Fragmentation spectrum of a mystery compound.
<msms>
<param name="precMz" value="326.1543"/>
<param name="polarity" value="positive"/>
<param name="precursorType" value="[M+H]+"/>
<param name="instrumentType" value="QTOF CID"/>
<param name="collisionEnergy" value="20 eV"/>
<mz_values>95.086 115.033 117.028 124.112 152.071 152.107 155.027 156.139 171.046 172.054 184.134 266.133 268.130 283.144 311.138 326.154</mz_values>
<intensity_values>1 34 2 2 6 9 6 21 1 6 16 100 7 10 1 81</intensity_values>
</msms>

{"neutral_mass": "325.1460", "formula": "C15H23N3O3S", "rdbe": "6", "groups": "ester, amide, methoxy, secondary amine, thiazole", "smiles": "COC(=O)C1(NCC(=O)Nc2nc(C)cs2)CCC(C)CC1", "name": "methyl 4-methyl-1-({[(4-methyl-1,3-thiazol-2-yl)carbamoyl]methyl}amino)cyclohexane-1-carboxylate"}
